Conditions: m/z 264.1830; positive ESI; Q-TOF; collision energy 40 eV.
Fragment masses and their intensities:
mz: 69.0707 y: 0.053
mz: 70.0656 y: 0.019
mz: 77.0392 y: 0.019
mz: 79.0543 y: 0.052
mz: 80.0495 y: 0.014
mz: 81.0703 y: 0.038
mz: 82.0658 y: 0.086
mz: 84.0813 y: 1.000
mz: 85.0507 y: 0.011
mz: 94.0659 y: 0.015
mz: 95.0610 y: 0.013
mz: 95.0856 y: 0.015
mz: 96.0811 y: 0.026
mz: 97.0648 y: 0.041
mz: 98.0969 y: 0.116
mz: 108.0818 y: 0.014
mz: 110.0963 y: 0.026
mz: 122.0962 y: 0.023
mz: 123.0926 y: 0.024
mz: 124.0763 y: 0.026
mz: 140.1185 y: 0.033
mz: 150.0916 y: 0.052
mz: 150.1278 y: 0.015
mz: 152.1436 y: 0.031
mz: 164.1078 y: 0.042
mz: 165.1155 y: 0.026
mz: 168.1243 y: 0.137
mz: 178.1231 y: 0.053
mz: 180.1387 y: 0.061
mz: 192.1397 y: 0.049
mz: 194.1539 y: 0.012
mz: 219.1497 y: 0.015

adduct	[M+H]+
neutral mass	263.1746
precursor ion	C13H22N5O+
fragments	180.1387 C11H18NO+, 178.1231 C11H16NO+, 168.1243 C7H14N5+, 150.0916 C9H12NO+, 98.0969 C6H12N+, 84.0813 C5H10N+, 82.0658 C5H8N+, 69.0707 C5H9+
diagnostic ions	84.0813 = tetrahydropyridinium (piperidine type)
formula	C13H21N5O
rdbe	6
groups	amide, piperidine
smiles	CC(C(=O)N1CCCCC1Cc1nn[nH]n1)C1CC1
